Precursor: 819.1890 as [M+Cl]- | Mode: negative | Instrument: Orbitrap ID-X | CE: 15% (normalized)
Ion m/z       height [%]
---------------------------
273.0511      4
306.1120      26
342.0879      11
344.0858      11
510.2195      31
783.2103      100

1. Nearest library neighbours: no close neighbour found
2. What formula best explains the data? C38H37ClN8O7S
3. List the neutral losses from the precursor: ClH (hydrogen chloride) to 783.2103
4. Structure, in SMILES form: Cc1sc2c(c1C)C(c1ccc(Cl)cc1)=NC(CC(=O)NCCCCNC(=O)COc1cccc3c1C(=O)N(C1CCC(=O)NC1=O)C3=O)c1nnc(C)n1-2
5. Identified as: dBET1
